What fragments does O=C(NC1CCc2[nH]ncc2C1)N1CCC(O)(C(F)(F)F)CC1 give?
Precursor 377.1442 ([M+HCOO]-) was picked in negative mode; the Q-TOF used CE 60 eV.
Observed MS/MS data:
strong, >30%: m/z 134.071, 162.068, 191.093
medium, 5-30%: m/z 68.996, 81.044, 136.089, 179.088, 179.097
